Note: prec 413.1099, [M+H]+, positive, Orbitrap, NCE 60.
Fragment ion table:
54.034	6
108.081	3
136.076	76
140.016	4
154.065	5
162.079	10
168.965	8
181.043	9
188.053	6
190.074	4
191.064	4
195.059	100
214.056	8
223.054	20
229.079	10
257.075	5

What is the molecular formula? C20H20N4O2S2
Identify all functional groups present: amide, thioether, benzene ring, thiazole, pyrimidine
Give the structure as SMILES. Cc1nc(-c2ccccc2NC(=O)CC2CSc3nc(C)c(C)c(=O)n32)cs1
